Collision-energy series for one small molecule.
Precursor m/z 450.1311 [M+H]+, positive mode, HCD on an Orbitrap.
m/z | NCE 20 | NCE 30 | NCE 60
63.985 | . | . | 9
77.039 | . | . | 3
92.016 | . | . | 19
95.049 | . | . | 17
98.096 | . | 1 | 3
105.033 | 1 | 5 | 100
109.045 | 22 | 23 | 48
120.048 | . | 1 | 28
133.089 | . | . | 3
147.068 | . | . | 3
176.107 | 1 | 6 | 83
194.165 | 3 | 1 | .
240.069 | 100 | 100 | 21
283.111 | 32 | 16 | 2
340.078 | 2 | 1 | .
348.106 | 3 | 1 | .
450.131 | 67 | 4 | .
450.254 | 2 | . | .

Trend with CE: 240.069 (C11H14NO3S+) dominant early, 105.033 (C7H5O+) dominant late.
Fragments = 283.111 C13H19N2O3S+, 240.069 C11H14NO3S+, 120.048 C4H10NOS+, 109.045 C7H6F+, 105.033 C7H5O+, 92.016 C2H6NOS+
Formula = C21H24FN3O3S2
Smiles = CCN(CC)S(=O)(=O)c1ccc(C(=O)N2CCN=C2SCc2cccc(F)c2)cc1
